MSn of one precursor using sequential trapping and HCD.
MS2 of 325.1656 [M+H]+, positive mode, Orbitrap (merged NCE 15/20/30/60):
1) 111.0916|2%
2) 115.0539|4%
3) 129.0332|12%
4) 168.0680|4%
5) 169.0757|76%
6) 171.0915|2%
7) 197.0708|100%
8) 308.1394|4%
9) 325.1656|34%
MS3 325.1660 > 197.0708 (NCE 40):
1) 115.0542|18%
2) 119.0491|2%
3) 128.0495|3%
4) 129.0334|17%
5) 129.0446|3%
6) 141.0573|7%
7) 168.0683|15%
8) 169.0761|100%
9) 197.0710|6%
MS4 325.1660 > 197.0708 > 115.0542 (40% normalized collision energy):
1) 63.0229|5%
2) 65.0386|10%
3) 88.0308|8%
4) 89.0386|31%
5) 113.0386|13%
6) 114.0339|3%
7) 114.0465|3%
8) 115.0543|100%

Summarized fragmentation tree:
C18H21N4O2+ -(C6H12N2O)-> C12H9N2O+
Q: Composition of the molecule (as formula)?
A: C18H20N4O2
Q: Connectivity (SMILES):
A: Cc1ccc(-c2ccc(C(=O)NC3CCC(C(N)=O)C3)cc2)nn1
Q: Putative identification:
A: rac-N-[(1R,3S)-3-carbamoylcyclopentyl]-4-(6-methylpyridazin-3-yl)benzamide
